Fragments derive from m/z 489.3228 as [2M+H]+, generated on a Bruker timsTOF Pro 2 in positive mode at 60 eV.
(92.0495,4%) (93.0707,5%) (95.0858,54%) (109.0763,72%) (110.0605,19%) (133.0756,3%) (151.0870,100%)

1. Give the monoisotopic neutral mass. 244.1576
2. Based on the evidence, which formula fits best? C15H20N2O
3. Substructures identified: amide, aniline nitrogen, benzene ring
4. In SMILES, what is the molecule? CC(=O)Nc1cccc(NC2CCCC3CC32)c1
